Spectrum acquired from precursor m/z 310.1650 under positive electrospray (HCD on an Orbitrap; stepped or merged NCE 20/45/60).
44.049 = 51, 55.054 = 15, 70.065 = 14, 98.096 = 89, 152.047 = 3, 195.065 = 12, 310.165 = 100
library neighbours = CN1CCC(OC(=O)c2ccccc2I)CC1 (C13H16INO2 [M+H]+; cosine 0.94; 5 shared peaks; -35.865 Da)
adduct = [M+H]+
formula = C16H23NO5
fragments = 98.096 C6H12N+; 55.054 C4H7+; 44.049 C2H6N+
smiles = COc1cc(C(=O)OC2CCN(C)CC2)cc(OC)c1OC
